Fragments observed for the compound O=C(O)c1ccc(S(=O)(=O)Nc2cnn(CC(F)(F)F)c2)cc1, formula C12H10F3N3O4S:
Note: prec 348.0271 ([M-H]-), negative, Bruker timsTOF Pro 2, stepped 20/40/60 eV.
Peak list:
348.028 100 C12H9F3N3O4S-
284.031 25 C11H8F2N3O2S-
137.025 23
121.030 20 C7H5O2-
221.027 17
141.002 17 C6H5O2S-
184.992 15 C7H5O4S-
93.035 14 C6H5O-
139.994 6
201.054 6
230.044 5
284.066 5
CCS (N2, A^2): 171.4
